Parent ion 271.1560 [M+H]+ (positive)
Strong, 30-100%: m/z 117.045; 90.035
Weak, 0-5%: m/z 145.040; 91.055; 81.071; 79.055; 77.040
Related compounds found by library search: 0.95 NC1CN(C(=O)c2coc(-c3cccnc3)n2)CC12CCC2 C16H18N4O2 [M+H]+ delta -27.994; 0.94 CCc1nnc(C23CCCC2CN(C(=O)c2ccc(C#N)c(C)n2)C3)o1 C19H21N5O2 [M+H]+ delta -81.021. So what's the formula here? C15H18N4O. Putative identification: 6-{pyrrolo[1,2-c]pyrimidine-3-carbonyl}-6-azaspiro[3.4]octan-8-amine. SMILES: NC1CN(C(=O)c2cc3cccn3cn2)CC12CCC2. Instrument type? Bruker timsTOF Pro 2. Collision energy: 60 eV. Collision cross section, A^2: 163.2.
